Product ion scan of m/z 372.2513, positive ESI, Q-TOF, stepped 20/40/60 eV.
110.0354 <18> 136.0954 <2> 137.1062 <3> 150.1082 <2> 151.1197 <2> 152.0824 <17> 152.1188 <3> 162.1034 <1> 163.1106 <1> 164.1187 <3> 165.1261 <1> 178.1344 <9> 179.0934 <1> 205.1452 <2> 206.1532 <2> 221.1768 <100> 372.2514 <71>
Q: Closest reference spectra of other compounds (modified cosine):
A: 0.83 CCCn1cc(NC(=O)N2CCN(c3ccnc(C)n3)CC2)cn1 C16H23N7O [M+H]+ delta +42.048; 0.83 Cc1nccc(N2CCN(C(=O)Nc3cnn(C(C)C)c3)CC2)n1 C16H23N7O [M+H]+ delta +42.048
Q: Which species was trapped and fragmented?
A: [M+H]+
Q: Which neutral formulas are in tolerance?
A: C19H29N7O (+1.8 ppm), C11H33N9O3S (+3.5 ppm), C18H33N3O5 (+5.4 ppm), C23H33NO3 (-5.4 ppm), C19H34FN3OS (+9.1 ppm); 26 CHNOPSFCl formulas within 10 ppm
Q: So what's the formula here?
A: C19H29N7O
Q: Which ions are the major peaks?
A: 221.1768 C12H21N4+; 178.1344 C10H16N3+; 152.0824 C7H10N3O+; 137.1062 C8H13N2+; 110.0354 C4H4N3O+
Q: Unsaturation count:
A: 9
Q: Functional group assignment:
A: amide; piperazine; pyrazole; pyrimidine
Q: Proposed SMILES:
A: C1CN(c2cc(C)nc(C(C)C)n2)CCN1C(=O)c1cnn(C(C)C)c1N
